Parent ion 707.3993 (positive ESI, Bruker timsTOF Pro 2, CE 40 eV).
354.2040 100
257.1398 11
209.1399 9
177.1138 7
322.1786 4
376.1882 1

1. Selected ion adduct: [2M+H]+
2. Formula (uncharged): C18H23N7O
3. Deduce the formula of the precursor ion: C36H47N14O2+
4. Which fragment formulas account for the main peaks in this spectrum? 354.2040 C18H24N7O+, 257.1398 C14H17N4O+, 209.1399 C10H17N4O+
5. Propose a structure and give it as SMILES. COC1CC(c2nc(-c3cccnc3)c[nH]2)N(Cc2nnc(C)n2C)C1
